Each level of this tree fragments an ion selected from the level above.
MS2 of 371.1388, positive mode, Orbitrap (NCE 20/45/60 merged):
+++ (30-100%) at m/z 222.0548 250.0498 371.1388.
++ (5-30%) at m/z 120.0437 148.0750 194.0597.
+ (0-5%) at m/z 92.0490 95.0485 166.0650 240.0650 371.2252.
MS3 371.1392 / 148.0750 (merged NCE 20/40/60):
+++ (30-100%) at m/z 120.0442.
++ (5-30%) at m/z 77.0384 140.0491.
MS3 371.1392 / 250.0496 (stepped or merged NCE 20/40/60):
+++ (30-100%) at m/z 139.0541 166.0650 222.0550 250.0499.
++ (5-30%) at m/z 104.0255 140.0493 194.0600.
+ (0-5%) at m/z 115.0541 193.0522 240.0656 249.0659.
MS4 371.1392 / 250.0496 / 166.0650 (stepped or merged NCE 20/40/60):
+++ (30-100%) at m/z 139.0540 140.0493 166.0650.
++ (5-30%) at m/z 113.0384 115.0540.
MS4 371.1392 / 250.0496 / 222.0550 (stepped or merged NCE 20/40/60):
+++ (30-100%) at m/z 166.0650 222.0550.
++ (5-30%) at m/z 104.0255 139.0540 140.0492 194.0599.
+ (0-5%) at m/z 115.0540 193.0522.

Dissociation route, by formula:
C23H19N2O3+, minus C14H9NO2 gives C9H10NO+
C23H19N2O3+, minus C8H11N gives C15H8NO3+, minus C3O3 gives C12H8N+
C23H19N2O3+, minus C8H11N gives C15H8NO3+, minus CO gives C14H8NO2+
adduct	[M+H-H2O]+
formula	C23H20N2O4
smiles	CCN(C(=O)c1cccc(NC(=O)c2ccccc2C(=O)O)c1)c1ccccc1
name	2-({3-[(ETHYLANILINO)CARBONYL]ANILINO}CARBONYL)-BENZOIC ACID
